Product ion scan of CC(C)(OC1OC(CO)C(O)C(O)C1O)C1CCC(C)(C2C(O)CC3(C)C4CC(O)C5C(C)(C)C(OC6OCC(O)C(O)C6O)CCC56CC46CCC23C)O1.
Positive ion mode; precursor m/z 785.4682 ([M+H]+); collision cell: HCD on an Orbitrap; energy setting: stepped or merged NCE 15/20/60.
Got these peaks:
+++ above 30% of base peak: 143.106	437.341. ++ 5-30%: 71.049	107.085	125.096	305.159	419.331	455.352.
